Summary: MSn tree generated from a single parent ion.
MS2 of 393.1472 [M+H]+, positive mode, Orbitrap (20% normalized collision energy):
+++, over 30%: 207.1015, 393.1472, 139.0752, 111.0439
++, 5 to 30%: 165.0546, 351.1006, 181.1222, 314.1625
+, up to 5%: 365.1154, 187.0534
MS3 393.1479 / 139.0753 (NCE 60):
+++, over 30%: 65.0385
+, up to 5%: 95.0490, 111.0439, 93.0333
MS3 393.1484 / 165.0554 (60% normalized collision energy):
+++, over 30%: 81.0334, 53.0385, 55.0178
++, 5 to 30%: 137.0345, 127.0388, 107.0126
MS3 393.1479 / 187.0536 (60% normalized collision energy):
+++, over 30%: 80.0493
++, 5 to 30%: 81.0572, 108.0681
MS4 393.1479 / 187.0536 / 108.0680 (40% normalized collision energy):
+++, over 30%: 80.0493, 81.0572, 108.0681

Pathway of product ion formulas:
C19H25N2O5S+, minus C11H14N2O3S gives C8H11O2+
C19H25N2O5S+, minus C10H16N2O2S gives C9H9O3+
C19H25N2O5S+, minus C12H14O3 gives C7H11N2O2S+, minus CH3O2S gives C6H8N2+
formula	C19H24N2O5S
smiles	CCCOc1ccc(C(=O)Nc2cccc(NS(C)(=O)=O)c2)cc1OCC
